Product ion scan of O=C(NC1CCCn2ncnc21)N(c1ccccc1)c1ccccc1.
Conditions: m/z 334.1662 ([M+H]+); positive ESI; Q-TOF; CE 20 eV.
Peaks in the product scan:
[334.1669,100] C19H20N5O+; [165.0774,97] C7H9N4O+; [196.0762,43] C13H10NO+; [170.0969,37] C12H12N+; [122.0715,27] C6H8N3+; [213.1028,6] C13H13N2O+; [168.0806,3] C12H10N+
Ion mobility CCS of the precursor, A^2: 182.2
